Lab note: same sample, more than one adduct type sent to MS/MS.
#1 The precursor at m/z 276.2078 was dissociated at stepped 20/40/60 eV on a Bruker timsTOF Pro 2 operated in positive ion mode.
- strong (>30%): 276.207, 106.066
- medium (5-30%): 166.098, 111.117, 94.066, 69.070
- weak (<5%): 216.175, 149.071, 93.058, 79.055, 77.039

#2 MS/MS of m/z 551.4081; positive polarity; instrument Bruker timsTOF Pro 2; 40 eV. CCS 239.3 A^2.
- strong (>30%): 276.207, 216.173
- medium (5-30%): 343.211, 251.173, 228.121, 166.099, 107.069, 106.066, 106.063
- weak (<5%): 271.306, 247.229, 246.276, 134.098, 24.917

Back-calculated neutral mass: 275.2005 from 276.2078 as [M+H]+, 275.2004 from 551.4081 as [2M+H]+.
{"formula": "C16H25N3O", "fragments": "from the [2M+H]+ precursor, 276.207 C16H26N3O+, 216.173 C15H22N+, 166.099 C8H12N3O+, 106.066 C7H8N+", "smiles": "CC1CCCCC1CNc1ccc(CNC(N)=O)cc1"}
